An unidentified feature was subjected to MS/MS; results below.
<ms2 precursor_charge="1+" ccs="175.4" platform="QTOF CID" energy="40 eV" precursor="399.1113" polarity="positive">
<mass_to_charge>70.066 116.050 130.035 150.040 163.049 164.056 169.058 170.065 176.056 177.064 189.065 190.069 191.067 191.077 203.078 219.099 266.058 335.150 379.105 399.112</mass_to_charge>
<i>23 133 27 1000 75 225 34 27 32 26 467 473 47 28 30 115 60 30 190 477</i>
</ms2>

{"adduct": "[M+H]+", "neutral_mass": "398.1024", "precursor_ion": "C17H18F3N4O2S+", "fragments": "379.105 C17H17F2N4O2S+, 266.058 C9H11F3N3OS+, 190.069 C11H12NS+, 189.065 C8H8F3N2+, 163.049 C6H6F3N2+", "neutral_losses": "FH (hydrogen fluoride) to 379.105", "formula": "C17H17F3N4O2S", "rdbe": "10", "groups": "nitrile; sulfonamide; benzene ring; imidazole; trifluoromethyl", "smiles": "N#Cc1cccc(CS(=O)(=O)NCC2CCc3nc(C(F)(F)F)cn3C2)c1"}
